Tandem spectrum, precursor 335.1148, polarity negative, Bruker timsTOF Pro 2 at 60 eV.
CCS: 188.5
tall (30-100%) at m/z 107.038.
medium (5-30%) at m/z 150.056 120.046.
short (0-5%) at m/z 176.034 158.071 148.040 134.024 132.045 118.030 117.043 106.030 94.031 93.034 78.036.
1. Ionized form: [M-H]-
2. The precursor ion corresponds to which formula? C18H15N4O3-
3. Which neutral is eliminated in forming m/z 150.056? C10H7N3O
4. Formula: C18H16N4O3
5. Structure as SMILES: CC(=O)Nc1ccc(O)c(C(=O)Nc2ccn(-c3ccccc3)n2)c1
